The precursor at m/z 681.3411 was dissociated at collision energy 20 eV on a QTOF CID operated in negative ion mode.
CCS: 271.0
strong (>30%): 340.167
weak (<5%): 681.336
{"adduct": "[2M-H]-", "formula": "C19H23N3O3", "fragments": "340.167 C19H22N3O3-"}
